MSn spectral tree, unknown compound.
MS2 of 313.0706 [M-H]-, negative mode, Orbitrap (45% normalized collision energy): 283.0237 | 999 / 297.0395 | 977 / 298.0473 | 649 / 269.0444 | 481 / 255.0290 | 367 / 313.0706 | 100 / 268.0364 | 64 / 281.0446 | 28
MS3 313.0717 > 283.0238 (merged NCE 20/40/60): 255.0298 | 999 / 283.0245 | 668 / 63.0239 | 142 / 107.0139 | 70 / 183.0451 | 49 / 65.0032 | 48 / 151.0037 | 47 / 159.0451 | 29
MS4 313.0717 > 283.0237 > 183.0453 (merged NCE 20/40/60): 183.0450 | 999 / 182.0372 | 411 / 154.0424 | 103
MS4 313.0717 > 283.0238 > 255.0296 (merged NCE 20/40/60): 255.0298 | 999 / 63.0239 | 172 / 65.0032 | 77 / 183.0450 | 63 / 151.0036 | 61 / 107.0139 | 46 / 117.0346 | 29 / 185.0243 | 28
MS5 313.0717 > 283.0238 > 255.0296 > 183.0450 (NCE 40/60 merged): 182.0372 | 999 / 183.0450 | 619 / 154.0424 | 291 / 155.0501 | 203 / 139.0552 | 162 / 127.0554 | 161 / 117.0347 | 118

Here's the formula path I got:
C17H13O6- -(C2H6)-> C15H7O6- -(CO)-> C14H7O5-
Formula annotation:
C17H14O6
What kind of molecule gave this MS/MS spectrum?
Phenylpropanoids and polyketides > Flavonoids
NP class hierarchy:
Shikimates and Phenylpropanoids / Flavonoids / Flavones
Give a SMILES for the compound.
COc1cc(O)c2c(=O)cc(-c3ccc(O)c(OC)c3)oc2c1
What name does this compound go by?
Velutin
Taxa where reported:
Lethedon tannensis, Artemisia gmelinii, Vernonanthura nudiflora, Chromolaena meridensis and others
